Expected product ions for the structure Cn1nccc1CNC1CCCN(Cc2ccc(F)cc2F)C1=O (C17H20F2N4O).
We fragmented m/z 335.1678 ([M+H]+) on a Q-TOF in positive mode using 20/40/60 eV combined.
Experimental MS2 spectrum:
# over 30%
95.0611
# 5 to 30%
127.0360 [C7H5F2+] 253.1155 [C13H15F2N2O+] 335.1685 [C17H21F2N4O+]
